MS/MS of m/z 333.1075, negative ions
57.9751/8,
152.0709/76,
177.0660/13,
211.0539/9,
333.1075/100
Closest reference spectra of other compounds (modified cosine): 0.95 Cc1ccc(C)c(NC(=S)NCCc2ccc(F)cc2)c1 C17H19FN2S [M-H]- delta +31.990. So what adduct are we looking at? [M-H]-. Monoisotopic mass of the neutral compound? 334.1151. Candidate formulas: C17H19FN2O2S (-1.0 ppm), C20H18N2OS (+2.4 ppm), C25H15F (-3.0 ppm), C19H20ClFO2 (+3.6 ppm), C12H22N4O3S2 (+4.3 ppm); 35 CHNOPSFCl formulas within 5 ppm. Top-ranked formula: C17H19FN2O2S. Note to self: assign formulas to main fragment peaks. 211.0539 C9H11N2O2S-; 152.0709 C8H10NO2-; 57.9751 CNS-. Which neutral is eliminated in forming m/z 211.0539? C8H7F. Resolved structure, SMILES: COc1cc(NC(=S)NCCc2ccc(F)cc2)cc(OC)c1. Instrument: Orbitrap ID-X. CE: NCE 15%.
